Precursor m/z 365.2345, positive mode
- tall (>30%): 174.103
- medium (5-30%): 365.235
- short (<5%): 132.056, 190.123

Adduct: [M+H]+
Candidate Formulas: C22H28N4O (+2.5 ppm), C11H28N10O4 (-6.2 ppm), C22H33FOS (+9.9 ppm); 29 CHNOPSFCl formulas within 10 ppm
Formula: C22H28N4O
Precursor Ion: C22H29N4O+
Fragments: 174.103 C10H12N3+; 132.056 C7H6N3+
Smiles: c1cc(OC2CCN(Cc3cnc4c(cnn4C(C)C)c3)CC2)ccc1C
Name: 4-(4-methylphenoxy)-1-{[1-(propan-2-yl)-1H-pyrazolo[3,4-b]pyridin-5-yl]methyl}piperidine
Instrument: Bruker timsTOF Pro 2
Collision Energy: 20 eV
Ccs: 204.1
